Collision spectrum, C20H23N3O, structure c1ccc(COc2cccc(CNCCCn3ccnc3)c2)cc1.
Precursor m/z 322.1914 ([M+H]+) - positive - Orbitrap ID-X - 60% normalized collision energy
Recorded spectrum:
mass_to_charge: [82.0652,91.0539,107.0489,141.0697,154.0774,169.1011,179.0855,197.0961]
i: [11,100,7,35,10,14,17,23]
